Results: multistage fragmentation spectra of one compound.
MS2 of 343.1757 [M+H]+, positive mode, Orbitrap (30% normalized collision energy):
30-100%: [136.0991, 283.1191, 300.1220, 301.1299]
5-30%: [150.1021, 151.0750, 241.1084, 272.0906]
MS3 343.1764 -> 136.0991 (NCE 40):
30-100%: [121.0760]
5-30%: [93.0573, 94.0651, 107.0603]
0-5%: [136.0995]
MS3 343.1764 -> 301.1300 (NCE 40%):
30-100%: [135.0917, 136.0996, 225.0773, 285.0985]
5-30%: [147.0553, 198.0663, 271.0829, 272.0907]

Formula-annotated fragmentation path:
C18H23N4O3+ -(C10H11N2O3)-> C8H12N2+
C18H23N4O3+ -(C3H6)-> C15H17N4O3+
Formula: C18H22N4O3
Smiles: CCN(c1ccc(NC(=O)c2cnc(C(=O)OC)cn2)cc1)C(C)C
